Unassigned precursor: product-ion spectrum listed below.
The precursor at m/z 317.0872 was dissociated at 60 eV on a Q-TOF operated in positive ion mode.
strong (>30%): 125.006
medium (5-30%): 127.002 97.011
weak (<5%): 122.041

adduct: [M+H]+
formula: C15H13FN4OS
name: N-{[3-(4-fluorophenyl)-1H-1,2,4-triazol-5-yl]methyl}-3-methylthiophene-2-carboxamide
smiles: Cc1ccsc1C(=O)NCc1nc(-c2ccc(F)cc2)n[nH]1
